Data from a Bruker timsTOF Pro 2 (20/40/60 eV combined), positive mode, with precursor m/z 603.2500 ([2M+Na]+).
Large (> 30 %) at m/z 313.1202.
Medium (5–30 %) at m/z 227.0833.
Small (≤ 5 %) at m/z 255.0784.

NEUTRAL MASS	290.1300
FORMULA	C12H22N2O4S
